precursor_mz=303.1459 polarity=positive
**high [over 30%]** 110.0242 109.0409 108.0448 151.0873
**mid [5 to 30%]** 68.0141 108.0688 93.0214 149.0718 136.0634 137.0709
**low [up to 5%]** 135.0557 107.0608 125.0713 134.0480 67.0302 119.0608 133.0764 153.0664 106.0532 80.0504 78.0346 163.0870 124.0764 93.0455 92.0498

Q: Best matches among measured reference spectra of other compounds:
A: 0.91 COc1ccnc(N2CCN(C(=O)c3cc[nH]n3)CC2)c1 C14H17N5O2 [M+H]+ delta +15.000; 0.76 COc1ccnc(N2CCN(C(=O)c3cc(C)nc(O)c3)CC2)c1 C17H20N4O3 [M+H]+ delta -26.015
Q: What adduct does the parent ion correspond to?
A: [M+H]+
Q: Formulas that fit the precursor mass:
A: C15H18N4O3 (+2.4 ppm), C13H20F2N4S (+3.1 ppm), C11H22F3N2O2P (+5.0 ppm), C10H24FN2O5P (-6.8 ppm), C12H22N4O3S (-8.7 ppm); 32 CHNOPSFCl formulas within 10 ppm
Q: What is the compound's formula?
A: C15H18N4O3
Q: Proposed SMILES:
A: COc1ccnc(N2CCN(C(=O)c3ncoc3C)CC2)c1
Q: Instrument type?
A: Bruker timsTOF Pro 2
Q: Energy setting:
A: 60 eV
Q: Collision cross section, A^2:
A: 167.7
